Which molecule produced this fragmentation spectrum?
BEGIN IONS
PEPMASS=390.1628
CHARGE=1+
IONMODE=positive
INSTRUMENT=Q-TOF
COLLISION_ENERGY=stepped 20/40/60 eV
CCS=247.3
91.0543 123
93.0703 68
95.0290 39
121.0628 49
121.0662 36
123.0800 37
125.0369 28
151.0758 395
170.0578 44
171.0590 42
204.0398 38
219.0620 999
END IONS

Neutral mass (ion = [M+H]+): 390.1628 - 1.0073 = 389.1555 Da.
How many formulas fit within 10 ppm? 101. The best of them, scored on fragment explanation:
C13H21F2N9OS -0.7 ppm, 100%
C20H21F2N3O3 +1.1 ppm, 100%
C16H20FN9S +2.3 ppm, 100%
C14H22F2N7O2P +3.7 ppm, 100%
Both C20H21F2N3O3 and C16H20FN9S annotate the same product ions, yet the formula is C20H21F2N3O3 (+1.1 ppm, RDBE 11).
Can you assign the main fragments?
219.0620 C13H9F2O+, loss of C7H13N3O2
95.0290 C6H4F+, loss of C14H18FN3O3
91.0543 C7H7+, loss of C13H15F2N3O3; benzyl/tropylium
These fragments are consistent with 4-ethyl-N-{[3-fluoro-4-(2-fluorophenoxy)phenyl]methyl}-3-oxopiperazine-1-carboxamide, C20H21F2N3O3 (CCN1CCN(C(=O)NCc2ccc(Oc3ccccc3F)c(F)c2)CC1=O).
